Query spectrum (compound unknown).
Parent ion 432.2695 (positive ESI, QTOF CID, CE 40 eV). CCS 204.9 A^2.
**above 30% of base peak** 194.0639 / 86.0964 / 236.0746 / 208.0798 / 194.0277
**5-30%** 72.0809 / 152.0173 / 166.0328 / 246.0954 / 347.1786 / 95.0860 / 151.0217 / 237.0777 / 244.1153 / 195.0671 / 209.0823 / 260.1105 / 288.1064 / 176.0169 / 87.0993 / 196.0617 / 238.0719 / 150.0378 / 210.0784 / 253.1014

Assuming [M+H]+, subtracting the adduct gives 432.2695 - 1.0073 = 431.2622 Da for the neutral.
For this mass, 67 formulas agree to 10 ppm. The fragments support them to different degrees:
C21H38FN3O3S +1.0 ppm, 62%
C24H37N3O2S +3.7 ppm, 90%
C16H33N9O5 +4.1 ppm, 87%
The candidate C24H37N3O2S wins on explained fragment intensity; error +3.7 ppm, RDBE 8.
Proposed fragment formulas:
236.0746 C12H14NO2S+, loss of C12H24N2
208.0798 C11H14NOS+, loss of C13H24N2O
194.0639 C10H12NOS+, loss of C14H26N2O
194.0277 C9H8NO2S+, loss of C15H30N2
86.0964 C5H12N+, loss of C19H26N2O2S
Possible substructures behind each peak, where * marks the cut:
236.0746 *C(=O)c1ccccc1SCC(=O)NC(C)C
208.0798 *c1ccccc1SCC(=O)NC(C)C
86.0964 *N1CCCCC1
Best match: CC(C)NC(=O)CSc1ccccc1C(=O)NCC1(N2CCCCC2)CCCCC1 [C24H37N3O2S]
